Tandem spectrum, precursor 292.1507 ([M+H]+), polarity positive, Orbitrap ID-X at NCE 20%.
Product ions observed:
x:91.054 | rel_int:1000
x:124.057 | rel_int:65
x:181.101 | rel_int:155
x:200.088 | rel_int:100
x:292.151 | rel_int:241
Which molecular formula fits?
C17H19F2NO
Inferred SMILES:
OCC(F)(F)CN(Cc1ccccc1)Cc1ccccc1
